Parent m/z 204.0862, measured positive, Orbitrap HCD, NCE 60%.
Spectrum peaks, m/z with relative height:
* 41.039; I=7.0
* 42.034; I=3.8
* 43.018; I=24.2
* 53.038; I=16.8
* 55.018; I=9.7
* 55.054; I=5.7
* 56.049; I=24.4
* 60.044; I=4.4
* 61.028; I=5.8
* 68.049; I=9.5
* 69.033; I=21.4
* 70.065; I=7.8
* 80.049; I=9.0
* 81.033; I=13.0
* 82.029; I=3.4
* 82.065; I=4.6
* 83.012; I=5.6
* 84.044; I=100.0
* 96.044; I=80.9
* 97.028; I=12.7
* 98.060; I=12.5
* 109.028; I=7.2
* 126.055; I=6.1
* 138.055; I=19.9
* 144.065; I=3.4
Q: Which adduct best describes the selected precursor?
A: [M+H-H2O]+
Q: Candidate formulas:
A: C8H15NO6 (-2.0 ppm), C7H10F3N5 (+3.0 ppm), C9H16FNO2S (+4.1 ppm)
Q: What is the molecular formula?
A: C8H15NO6
Q: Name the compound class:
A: Organooxygen compounds / Carbohydrates and carbohydrate conjugates
Q: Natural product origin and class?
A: Carbohydrates; Aminosugars and aminoglycosides; Aminosugars
Q: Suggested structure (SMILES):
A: CC(=O)NC1C(O)OC(CO)C(O)C1O
